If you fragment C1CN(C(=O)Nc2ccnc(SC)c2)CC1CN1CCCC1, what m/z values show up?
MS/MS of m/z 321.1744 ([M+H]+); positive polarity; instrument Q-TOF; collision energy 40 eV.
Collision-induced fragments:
n         m/z       Abund
1         84.0811   100
2         167.0275  54
3         181.1338  23
4         155.1550  19
5         202.0857  11
6         190.1227  10
7         120.0803  8
8         152.0040  5
9         132.0805  4
10        112.0758  3
11        86.0957   3
12        197.1028  3
13        119.0244  3
14        174.0907  2
15        81.0436   2
CCS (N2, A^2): 179.0
